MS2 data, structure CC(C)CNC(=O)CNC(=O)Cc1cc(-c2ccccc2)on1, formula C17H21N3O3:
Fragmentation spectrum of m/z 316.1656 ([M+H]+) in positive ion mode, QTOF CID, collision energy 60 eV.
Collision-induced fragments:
{77.038, 64} [C6H5+]  {91.054, 13}  {103.054, 57}  {105.034, 100}  {130.065, 33} [C9H8N+]  {131.049, 5}  {158.061, 5} [C10H8NO+]  {186.054, 18} [C11H8NO2+]
CCS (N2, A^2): 182.0
